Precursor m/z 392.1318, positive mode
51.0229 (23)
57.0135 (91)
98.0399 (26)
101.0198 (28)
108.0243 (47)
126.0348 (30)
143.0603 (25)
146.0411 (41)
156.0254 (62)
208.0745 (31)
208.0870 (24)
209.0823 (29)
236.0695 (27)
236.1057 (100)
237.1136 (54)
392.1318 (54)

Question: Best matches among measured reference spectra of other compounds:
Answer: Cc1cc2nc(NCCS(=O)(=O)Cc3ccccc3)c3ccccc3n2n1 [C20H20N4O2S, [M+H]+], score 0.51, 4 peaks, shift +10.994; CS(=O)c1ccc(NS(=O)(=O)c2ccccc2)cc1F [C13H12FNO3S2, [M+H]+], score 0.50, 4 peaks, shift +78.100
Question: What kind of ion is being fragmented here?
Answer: [M+H]+
Question: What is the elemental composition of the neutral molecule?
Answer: C21H15F2N5O
Question: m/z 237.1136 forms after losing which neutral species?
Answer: C7H3F2NO
Question: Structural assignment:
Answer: Nc1ccc(F)c(C(=O)c2c[nH]c3ncc(-c4cnc(C5CC5)nc4)cc23)c1F
Question: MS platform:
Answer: Orbitrap ID-X, MSn scans merged into one pseudo-MS2
Question: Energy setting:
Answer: stepped or merged NCE 20/40/60
